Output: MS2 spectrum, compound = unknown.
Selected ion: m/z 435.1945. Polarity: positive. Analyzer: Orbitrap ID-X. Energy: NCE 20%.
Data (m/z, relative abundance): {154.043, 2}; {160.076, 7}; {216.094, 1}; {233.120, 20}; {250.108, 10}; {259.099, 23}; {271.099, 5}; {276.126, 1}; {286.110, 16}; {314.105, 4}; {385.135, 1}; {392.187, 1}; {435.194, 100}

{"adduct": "[M+H]+", "formula": "C23H23FN6O2", "class": "Triazoles", "smiles": "CCc1ccc(NC(=O)Cn2nc3cc(C)nc(Nc4ccc(F)c(C)c4)n3c2=O)cc1"}
